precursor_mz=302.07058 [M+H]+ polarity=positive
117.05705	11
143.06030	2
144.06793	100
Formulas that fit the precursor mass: C13H11N5O2S (-0.1 ppm), C8H14F2N3O5P (-2.0 ppm), C10H9F2N5O4 (+3.5 ppm), C7H14Cl2FN7O (+4.0 ppm); 25 CHNOPSFCl formulas within 5 ppm
Predicted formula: C13H11N5O2S
Connectivity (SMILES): c12ncccc1cccc2NS(=O)(=O)c1cnc(N)nc1
Which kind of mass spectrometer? Orbitrap ID-X
Which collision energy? 60% (normalized)
